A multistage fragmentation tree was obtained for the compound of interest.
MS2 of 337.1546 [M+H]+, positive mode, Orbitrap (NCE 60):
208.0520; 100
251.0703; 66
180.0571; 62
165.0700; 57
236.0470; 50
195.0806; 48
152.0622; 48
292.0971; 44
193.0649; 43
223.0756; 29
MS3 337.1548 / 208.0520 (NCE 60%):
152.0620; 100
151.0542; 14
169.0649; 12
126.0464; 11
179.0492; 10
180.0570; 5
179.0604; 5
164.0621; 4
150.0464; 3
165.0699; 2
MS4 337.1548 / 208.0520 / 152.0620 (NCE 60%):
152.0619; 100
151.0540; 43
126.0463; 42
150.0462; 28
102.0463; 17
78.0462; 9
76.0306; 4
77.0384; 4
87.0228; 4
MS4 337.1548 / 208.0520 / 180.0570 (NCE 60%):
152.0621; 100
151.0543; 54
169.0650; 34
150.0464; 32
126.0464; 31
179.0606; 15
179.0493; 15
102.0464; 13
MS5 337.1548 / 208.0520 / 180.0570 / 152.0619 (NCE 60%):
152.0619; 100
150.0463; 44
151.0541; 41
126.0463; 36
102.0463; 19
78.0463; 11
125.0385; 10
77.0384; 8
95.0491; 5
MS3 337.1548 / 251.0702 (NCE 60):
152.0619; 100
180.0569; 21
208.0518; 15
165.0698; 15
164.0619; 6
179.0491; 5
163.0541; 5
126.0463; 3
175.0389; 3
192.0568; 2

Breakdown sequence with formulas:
C20H21N2O3+, minus C6H13N2O gives C14H8O2+, minus C2O2 gives C12H8+
C20H21N2O3+, minus C6H13N2O gives C14H8O2+, minus CO gives C13H8O+, minus CO gives C12H8+
C20H21N2O3+, minus C4H10N2 gives C16H11O3+
Composition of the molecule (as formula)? C20H20N2O3
What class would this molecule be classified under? Carbonyl compounds
Can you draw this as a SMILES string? COc1ccc2occ(C(=O)c3ccc(N=C(C)N(C)C)cc3)c2c1
